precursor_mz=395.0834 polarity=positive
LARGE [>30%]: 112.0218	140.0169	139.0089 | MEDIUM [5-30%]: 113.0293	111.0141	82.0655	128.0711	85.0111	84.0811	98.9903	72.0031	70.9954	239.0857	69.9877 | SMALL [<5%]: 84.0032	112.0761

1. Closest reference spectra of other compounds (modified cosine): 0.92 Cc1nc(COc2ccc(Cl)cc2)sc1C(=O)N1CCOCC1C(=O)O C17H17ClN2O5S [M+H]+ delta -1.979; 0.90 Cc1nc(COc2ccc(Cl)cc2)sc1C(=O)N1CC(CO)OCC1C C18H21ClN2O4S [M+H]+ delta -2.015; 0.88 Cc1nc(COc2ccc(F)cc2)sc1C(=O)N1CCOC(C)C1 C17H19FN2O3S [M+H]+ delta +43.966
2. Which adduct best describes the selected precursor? [M+H]+
3. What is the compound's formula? C18H19ClN2O4S
4. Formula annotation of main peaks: 140.0169 C6H6NOS+, 113.0293 C5H7NS+, 112.0218 C5H6NS+, 111.0141 C5H5NS+, 82.0655 C5H8N+
5. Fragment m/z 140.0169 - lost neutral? C12H14ClNO3
6. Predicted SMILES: Cc1nc(COc2ccc(Cl)cc2)sc1C(=O)N1CCC(C)(C(=O)O)C1
7. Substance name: 1-{2-[(4-chlorophenoxy)methyl]-4-methyl-1,3-thiazole-5-carbonyl}-3-methylpyrrolidine-3-carboxylic acid
8. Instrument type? Bruker timsTOF Pro 2
9. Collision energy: 60 eV
10. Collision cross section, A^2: 195.9
